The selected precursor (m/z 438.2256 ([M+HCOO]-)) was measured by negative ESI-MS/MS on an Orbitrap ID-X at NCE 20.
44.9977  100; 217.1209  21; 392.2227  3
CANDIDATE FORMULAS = C13H28F5N7O (-0.4 ppm), C21H27N7O (-0.8 ppm), C13H31N9O3S (+0.9 ppm), C15H32ClF4N5 (-2.1 ppm), C20H31N3O5 (+2.6 ppm); 23 CHNOPSFCl formulas within 5 ppm
FORMULA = C21H27N7O
PRECURSOR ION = C22H28N7O3-
SMILES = Cc1cc(C)cc(C(C)NC(=O)N2CCN(c3ncnc4c3cnn4C)CC2)c1
